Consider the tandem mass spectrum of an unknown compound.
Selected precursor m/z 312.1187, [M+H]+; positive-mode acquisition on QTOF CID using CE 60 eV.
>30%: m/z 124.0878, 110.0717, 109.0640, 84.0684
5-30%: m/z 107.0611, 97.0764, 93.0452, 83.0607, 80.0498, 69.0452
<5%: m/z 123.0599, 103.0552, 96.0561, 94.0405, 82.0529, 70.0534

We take [M+H]+, so the intact neutral weighs 312.1187 - 1.0073 = 311.1114 Da.
Elemental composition C14H18FN3O2S (+3.4 ppm, RDBE 7), picked from 42 formulas within 10 ppm.
Consistent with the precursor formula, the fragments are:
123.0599 C8H8F+, loss of C6H11N3O2S
110.0717 C5H8N3+, loss of C9H11FO2S
97.0764 C5H9N2+, loss of C9H10FNO2S
93.0452 C5H5N2+, loss of C9H14FNO2S
83.0607 C4H7N2+, loss of C10H12FNO2S
82.0529 C4H6N2+, loss of C10H13FNO2S
80.0498 C5H6N+, loss of C9H13FN2O2S
The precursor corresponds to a C14H18FN3O2S species with structure CCc1nn(C)cc1NS(=O)(=O)c1cc(C)c(F)c(C)c1.
